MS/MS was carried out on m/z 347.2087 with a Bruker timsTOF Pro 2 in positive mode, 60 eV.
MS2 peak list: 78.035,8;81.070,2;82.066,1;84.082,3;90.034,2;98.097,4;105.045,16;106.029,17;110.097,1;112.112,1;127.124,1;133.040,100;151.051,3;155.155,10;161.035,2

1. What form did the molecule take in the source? [M+H]+
2. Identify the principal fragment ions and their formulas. 155.155 C9H19N2+; 151.051 C7H7N2O2+; 133.040 C7H5N2O+; 106.029 C6H4NO+; 105.045 C6H5N2+; 98.097 C6H12N+; 84.082 C5H10N+; 78.035 C5H4N+
3. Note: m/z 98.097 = C6H12N+
4. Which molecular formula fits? C18H26N4O3
5. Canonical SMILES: C12CCC(CN(CC)CC1)N2C(=O)Nc1cccc(CC(=O)OC)n1
